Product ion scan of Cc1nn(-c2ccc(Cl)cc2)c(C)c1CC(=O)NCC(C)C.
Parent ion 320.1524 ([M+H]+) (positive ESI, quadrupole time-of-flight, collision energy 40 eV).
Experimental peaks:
```
> 320.1530	8
> 247.0635	6
> 219.0689	100
> 184.0999	5
> 178.0422	10
> 152.0266	5
> 143.0732	5
```
Collision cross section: 185.1
